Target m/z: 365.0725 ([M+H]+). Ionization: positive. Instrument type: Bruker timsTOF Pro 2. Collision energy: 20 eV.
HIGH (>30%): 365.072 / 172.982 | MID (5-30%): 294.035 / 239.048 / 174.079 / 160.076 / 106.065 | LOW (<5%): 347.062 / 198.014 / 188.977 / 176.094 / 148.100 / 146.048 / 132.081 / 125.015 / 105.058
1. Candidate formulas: C17H17ClN2O3S (+1.1 ppm), C17H11F3N2O4 (-5.1 ppm), C12H14F6N2O2S (-7.7 ppm); 154 CHNOPSFCl formulas within 10 ppm
2. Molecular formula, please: C17H17ClN2O3S
3. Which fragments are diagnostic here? 125.015 = chlorobenzyl
4. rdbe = 10
5. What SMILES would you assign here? c1ccc(S(=O)(=O)NC2CCN(c3ccccc3)C2=O)c(Cl)c1C
